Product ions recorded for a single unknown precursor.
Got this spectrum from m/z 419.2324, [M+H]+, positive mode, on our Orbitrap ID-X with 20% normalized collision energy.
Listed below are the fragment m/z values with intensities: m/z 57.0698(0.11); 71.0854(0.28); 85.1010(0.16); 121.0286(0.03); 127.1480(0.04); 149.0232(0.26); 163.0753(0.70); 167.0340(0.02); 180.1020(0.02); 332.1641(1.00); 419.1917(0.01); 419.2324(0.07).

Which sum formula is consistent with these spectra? C26H30N2O3. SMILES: CC(C)Oc1ccc(C(=O)NCC(c2cccc3ccccc23)N2CCOCC2)cc1.
